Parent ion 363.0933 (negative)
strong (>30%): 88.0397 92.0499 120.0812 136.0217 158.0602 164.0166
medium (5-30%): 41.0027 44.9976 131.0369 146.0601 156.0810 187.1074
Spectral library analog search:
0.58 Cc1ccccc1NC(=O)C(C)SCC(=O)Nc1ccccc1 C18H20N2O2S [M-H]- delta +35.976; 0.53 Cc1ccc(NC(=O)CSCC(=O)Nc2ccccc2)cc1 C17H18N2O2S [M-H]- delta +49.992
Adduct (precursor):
[M+Cl]-
Q: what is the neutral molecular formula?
C18H20N2O2S
Precursor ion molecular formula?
C18H20ClN2O2S-
Fragmentation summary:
164.0166 C8H6NOS-, 146.0601 C9H8NO-, 136.0217 C7H6NS-, 120.0812 C8H10N-, 92.0499 C6H6N-, 41.0027 C2HO-
What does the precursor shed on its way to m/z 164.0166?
C10H14ClNO
Groups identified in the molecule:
amide; thioether; benzene ring
Candidate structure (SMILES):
c1cc(C)cc(C)c1NC(=O)CSCC(=O)Nc1ccccc1
Which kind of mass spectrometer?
Orbitrap ID-X
Which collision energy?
60% (normalized)
